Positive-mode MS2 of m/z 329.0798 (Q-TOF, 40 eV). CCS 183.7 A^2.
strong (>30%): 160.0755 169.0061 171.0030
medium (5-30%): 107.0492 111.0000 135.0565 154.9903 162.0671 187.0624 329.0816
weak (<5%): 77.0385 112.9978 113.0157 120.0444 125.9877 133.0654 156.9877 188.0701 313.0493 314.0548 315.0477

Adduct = [M+H]+
Neutral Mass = 328.0727
Formula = C16H13ClN4O2
Fragments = 313.0493 C15H10ClN4O2+; 169.0061 C8H6ClO2+; 154.9903 C7H4ClO2+; 111.0000 C6H4Cl+; 107.0492 C7H7O+
Smiles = COc1cc(Cl)ccc1C(=O)Nc1ccc(-c2nnc[nH]2)cc1
